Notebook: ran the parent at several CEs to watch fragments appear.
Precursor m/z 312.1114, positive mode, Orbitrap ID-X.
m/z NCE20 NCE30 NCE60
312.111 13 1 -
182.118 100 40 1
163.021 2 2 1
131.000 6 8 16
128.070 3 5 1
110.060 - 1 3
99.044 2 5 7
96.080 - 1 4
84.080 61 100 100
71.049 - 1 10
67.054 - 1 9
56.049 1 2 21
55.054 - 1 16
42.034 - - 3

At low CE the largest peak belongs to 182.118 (C10H16NO2+); by high CE, 84.080 (C5H10N+) is largest.
Which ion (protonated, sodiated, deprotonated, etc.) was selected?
[M+H]+
Annotate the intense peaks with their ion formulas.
182.118 C10H16NO2+; 131.000 C4H4ClN2O+; 84.080 C5H10N+; 56.049 C3H6N+; 55.054 C4H7+
State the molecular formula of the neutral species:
C14H18ClN3O3
Output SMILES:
O=C(C1CCCO1)N1CCC(Oc2ncc(Cl)cn2)CC1
